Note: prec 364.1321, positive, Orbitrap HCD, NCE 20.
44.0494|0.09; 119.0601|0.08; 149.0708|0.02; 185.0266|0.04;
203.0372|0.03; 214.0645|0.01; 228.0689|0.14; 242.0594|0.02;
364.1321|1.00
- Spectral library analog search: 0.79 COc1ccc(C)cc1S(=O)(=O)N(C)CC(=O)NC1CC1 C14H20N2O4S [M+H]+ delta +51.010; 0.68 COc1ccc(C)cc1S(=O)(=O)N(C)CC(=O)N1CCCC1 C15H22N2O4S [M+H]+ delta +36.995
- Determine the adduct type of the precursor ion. [M+H]+
- Candidate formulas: C20H18ClN5 (-0.7 ppm), C17H21N3O4S (-1.2 ppm), C11H20F3N3O7 (-1.4 ppm), C10H18FN9O3S (+3.0 ppm); 49 CHNOPSFCl formulas within 5 ppm
- Formula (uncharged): C17H21N3O4S
- Molecular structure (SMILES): N(C)(CC(=O)NCc1ccncc1)S(=O)(=O)c1cc(C)ccc1OC
- Assigned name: 2-[[(2-methoxy-5-methylphenyl)sulfonyl](methyl)amino]-N-(4-pyridinylmethyl)acetamide
